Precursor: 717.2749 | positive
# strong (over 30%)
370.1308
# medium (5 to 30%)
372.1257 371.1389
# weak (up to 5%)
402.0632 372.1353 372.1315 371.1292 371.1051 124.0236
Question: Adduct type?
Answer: [2M+Na]+
Question: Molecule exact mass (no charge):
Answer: 347.1416
Question: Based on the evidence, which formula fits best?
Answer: C16H21N5O2S
Question: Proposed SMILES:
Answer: Cc1nc(C)c(CC(=O)N2CCN(Cc3cscn3)CC2)c(=O)[nH]1
Question: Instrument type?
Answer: Bruker timsTOF Pro 2
Question: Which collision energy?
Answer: 40 eV
Question: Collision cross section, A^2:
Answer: 248.5
